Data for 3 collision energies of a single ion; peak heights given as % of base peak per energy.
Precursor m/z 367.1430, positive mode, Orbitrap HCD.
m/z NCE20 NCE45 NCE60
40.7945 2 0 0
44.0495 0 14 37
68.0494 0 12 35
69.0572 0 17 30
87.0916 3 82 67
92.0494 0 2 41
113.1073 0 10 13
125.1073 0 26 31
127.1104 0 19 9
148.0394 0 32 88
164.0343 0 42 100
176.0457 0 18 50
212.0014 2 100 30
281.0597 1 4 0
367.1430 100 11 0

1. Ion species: [M+H]+
2. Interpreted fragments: 212.0014 C8H6NO4S+; 148.0394 C8H6NO2+; 127.1104 C6H13N3+; 125.1073 C7H13N2+; 113.1073 C6H13N2+; 92.0494 C6H6N+; 87.0916 C4H11N2+; 69.0572 C4H7N+
3. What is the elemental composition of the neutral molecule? C16H22N4O4S
4. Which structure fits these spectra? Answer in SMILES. Cn1c(=O)oc2cc(S(=O)(=O)N3CCC(N4CCNCC4)C3)ccc21
